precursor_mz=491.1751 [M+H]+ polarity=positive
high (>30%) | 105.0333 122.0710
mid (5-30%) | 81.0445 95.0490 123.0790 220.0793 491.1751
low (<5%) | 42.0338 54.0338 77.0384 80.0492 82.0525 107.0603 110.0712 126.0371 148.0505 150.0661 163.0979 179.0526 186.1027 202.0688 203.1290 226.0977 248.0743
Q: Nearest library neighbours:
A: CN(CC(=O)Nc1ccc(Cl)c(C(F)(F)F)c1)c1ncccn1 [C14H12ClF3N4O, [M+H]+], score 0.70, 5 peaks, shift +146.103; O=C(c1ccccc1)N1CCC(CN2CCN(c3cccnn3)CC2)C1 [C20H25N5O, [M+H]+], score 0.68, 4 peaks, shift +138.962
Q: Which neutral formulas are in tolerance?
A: C34H22N2O2 (-0.6 ppm), C26H26N4O4S (+0.7 ppm), C17H35ClN4O6S2 (-1.7 ppm), C16H32F5N2O5PS (-2.3 ppm); 188 CHNOPSFCl formulas within 5 ppm
Q: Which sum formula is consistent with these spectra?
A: C26H26N4O4S
Q: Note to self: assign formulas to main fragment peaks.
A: 123.0790 C6H9N3+, 122.0710 C6H8N3+, 105.0333 C7H5O+
Q: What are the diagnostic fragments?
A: 105.0333 = benzoyl, 77.0384 = phenyl
Q: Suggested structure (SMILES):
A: CC(=C(CCOC(=O)c1ccccc1)SC(=O)c1ccccc1)N(C=O)Cc1cnc(C)nc1N
Q: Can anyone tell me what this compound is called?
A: Bentiamine
Q: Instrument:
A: Orbitrap ID-X
Q: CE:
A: merged NCE 20/45/60
